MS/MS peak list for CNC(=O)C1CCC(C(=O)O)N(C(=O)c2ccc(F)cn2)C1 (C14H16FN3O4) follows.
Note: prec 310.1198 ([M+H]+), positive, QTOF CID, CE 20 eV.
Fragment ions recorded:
peaks <- data.frame(mz_values = c(123.0923, 124.0200, 124.0765, 137.0515, 141.1034, 169.0981, 246.1047, 264.1152, 279.0781, 292.1103, 310.1206),
  intensity_values = c(0.03, 0.04, 0.16, 0.02, 0.03, 0.16, 0.04, 1.00, 0.04, 0.03, 0.13))
CCS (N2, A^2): 164.5
